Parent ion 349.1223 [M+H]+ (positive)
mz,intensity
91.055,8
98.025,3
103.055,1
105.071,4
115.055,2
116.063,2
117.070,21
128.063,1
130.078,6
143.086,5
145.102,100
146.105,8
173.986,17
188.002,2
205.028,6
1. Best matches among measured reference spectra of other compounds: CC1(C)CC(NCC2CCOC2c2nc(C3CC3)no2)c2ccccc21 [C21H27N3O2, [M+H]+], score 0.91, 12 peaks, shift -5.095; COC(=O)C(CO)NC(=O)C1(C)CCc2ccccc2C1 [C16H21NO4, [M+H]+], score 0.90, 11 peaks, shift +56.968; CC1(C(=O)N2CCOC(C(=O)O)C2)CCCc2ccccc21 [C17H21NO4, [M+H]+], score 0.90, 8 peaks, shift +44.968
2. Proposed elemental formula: C17H20N2O4S
3. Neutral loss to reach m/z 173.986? C12H17N
4. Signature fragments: 91.055 = benzyl/tropylium
5. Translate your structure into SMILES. O=C(NC1CCCCc2ccccc21)c1ccc(S(=O)(=O)NC)o1
6. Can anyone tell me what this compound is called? 5-(methylsulfamoyl)-N-{6,7,8,9-tetrahydro-5H-benzo[7]annulen-5-yl}furan-2-carboxamide
7. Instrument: Bruker timsTOF Pro 2
8. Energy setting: 40 eV
9. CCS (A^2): 181.9
